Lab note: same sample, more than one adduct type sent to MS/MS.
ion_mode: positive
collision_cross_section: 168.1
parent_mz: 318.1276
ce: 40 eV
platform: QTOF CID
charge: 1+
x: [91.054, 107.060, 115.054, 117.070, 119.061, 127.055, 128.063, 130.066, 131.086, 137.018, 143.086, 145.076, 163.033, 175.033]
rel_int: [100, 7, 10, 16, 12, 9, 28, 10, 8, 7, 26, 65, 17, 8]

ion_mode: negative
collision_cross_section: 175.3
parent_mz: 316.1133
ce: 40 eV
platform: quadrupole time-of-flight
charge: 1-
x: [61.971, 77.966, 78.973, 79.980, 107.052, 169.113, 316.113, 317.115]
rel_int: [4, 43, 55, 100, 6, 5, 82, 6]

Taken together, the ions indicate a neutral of 317.1203 from 318.1276 as [M+H]+; 317.1206 from 316.1133 as [M-H]-.
Formula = C16H19N3O2S
Fragments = from the [M-H]- precursor, 79.980 H2NO2S-; 78.973 HNO2S-; 77.966 NO2S-; 61.971 NOS-
Smiles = c1ccccc1CC1CCN(c2ncccc2S(N)(=O)=O)C1
